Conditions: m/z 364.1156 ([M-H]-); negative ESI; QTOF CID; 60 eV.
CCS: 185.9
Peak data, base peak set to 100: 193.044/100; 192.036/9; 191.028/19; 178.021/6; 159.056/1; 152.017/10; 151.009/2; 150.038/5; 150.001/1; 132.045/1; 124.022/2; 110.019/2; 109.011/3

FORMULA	C17H23N3O2S2
SMILES	Cc1sc2nc(CSC(C)C(=O)N3CCCCC3)[nH]c(=O)c2c1C
